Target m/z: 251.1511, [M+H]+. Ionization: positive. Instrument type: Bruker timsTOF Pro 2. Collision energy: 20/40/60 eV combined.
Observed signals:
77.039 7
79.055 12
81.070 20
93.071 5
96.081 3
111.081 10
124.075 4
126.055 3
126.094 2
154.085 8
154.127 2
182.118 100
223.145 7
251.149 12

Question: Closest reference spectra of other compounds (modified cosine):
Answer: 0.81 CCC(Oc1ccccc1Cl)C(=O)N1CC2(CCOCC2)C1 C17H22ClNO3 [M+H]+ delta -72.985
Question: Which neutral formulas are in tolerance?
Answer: C9H19FN4O3 (-1.2 ppm), C10H23N2O3P (-3.2 ppm), C12H18N4O2 (+3.4 ppm), C12H26OS2 (+5.3 ppm), C7H19ClN8 (+6.8 ppm); 7 CHNOPSFCl formulas within 10 ppm
Question: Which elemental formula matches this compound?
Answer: C12H18N4O2
Question: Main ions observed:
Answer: 182.118 C10H16NO2+, 111.081 C7H11O+, 81.070 C6H9+, 79.055 C6H7+, 77.039 C6H5+
Question: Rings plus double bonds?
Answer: 6
Question: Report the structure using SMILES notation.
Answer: O=C(CCn1ccnn1)N1CCC2(CCOC2)C1
